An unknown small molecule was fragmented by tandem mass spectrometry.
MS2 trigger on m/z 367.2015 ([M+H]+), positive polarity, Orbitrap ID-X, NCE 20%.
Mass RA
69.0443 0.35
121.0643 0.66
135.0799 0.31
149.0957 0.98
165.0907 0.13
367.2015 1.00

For [M+H]+ the neutral molecule weighs 367.2015 - 1.0073 = 366.1942.
There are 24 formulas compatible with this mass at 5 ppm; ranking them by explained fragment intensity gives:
C22H26N2O3 -0.3 ppm, 100%
C12H24F2N8O3 +0.8 ppm, 100%
C17H27ClN6O +2.0 ppm, 100%
C15H26N8OS -2.2 ppm, 100%
C16H27N6O2P +2.5 ppm, 100%
Tie-break: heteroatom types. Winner C22H26N2O3 (-0.3 ppm, RDBE 11); runner-up C12H24F2N8O3 needs more element kinds.
Product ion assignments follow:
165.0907 C10H13O2+, loss of C12H14N2O
149.0957 C10H13O+, loss of C12H14N2O2
135.0799 C9H11O+, loss of C13H16N2O2
121.0643 C8H9O+, loss of C14H18N2O2; methoxybenzyl
69.0443 C3H5N2+, loss of C19H22O3
What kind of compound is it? Benzenoids > Benzene and substituted derivatives > Benzylethers
Structure: COc1ccc(CCCOC(Cn2ccnc2)c2ccc(OC)cc2)cc1 (C22H26N2O3).
